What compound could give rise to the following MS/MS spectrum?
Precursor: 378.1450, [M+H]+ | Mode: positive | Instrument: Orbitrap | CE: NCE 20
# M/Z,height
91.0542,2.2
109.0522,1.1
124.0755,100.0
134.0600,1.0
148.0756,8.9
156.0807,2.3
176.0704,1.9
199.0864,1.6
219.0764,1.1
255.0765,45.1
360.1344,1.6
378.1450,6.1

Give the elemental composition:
C21H19N3O4
SMILES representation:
CN1C(=O)C(NC(=O)c2cc(Cc3ccccc3)on2)COc2ccccc21
